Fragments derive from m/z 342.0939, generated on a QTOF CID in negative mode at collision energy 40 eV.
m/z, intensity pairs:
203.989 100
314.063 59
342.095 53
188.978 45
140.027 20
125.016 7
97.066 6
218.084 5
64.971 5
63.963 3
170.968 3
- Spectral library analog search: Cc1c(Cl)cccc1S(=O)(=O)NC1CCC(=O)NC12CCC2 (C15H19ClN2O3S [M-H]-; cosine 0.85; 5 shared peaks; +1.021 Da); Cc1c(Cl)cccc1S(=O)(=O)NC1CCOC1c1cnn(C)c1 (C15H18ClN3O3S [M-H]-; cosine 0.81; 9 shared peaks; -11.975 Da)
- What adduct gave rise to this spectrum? [M-H]-
- Possible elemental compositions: C16H22ClNO3S (+0.8 ppm), C11H17ClF3N5O2 (-3.2 ppm), C13H20ClF2NO5 (+4.0 ppm), C14H18F5NOS (-5.1 ppm); 78 CHNOPSFCl formulas within 10 ppm
- What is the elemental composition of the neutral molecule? C16H22ClNO3S
- Give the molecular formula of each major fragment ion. 314.063 C14H17ClNO3S-; 203.989 C7H7ClNO2S-; 188.978 C7H6ClO2S-
- Structure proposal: Cc1ccc(Cl)cc1S(=O)(=O)NCC1CCOC2(CCC2)C1
